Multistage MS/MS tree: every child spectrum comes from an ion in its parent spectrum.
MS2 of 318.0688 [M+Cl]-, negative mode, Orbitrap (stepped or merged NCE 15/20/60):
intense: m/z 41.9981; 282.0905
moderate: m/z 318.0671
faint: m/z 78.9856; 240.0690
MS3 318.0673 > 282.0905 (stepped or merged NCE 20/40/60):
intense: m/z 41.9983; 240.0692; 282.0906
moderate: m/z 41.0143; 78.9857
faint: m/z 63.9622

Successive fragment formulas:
C12H17ClN3O3S- -(ClH)-> C12H16N3O3S-
FORMULA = C12H17N3O3S
SMILES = CC(C)c1ccc(C(=O)N=C(N)N)cc1S(C)(=O)=O
